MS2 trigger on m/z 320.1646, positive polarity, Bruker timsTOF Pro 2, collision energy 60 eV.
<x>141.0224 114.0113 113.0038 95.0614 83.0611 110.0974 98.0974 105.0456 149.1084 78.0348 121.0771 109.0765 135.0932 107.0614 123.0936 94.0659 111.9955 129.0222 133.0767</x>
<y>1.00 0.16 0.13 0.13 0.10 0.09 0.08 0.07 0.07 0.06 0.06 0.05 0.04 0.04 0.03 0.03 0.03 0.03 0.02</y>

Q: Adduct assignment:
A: [M+H]+
Q: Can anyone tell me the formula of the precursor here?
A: C16H23ClN5+
Q: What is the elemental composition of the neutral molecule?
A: C16H22ClN5
Q: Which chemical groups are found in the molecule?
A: tertiary amine, aniline nitrogen, pyridine, piperidine, imidazole, aryl chloride
Q: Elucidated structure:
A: CN1CCCC(CNc2ccncc2Cl)C1c1cncn1C
Q: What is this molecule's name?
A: 3-chloro-N-{[(2R,3S)-1-methyl-2-(1-methyl-1H-imidazol-5-yl)piperidin-3-yl]methyl}pyridin-4-amine
